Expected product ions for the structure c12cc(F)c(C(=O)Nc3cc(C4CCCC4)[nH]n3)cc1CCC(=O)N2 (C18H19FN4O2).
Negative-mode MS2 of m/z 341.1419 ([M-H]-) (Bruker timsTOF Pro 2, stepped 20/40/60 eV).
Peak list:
144.0459|0.14 C9H6NO-
147.0443|0.02
164.0521|0.12 C9H7FNO-
176.0836|0.74
189.0471|0.02 C10H6FN2O-
321.1367|0.19 C18H17N4O2-
341.1423|1.00 C18H18FN4O2-
Collision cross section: 192.3
